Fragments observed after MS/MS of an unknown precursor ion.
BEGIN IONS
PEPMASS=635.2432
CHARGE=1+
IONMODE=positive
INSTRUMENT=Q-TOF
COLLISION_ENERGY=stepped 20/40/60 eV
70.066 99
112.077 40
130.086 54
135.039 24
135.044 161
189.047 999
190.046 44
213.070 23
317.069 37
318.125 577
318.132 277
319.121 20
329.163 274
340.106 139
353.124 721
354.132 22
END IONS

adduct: [2M+H]+
formula: C16H16FN3O3
smiles: O=C(C)N1CCC(OC(=O)c2c[nH]nc2-c2ccc(F)cc2)C1
